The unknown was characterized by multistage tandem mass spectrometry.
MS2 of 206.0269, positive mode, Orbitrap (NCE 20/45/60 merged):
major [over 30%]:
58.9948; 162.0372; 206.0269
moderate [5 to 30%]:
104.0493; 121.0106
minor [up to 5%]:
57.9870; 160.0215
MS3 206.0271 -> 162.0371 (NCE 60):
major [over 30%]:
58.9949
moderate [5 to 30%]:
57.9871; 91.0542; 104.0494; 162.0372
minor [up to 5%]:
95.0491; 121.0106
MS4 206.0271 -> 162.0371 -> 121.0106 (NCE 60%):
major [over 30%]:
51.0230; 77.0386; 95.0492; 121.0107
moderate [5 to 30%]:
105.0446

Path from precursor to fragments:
C10H8NO2S+ -(CO2)-> C9H8NS+ -(C2H3N)-> C7H5S+
1. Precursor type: [M+H]+
2. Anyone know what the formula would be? C10H7NO2S
3. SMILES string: O=C(O)c1cnc(-c2ccccc2)s1
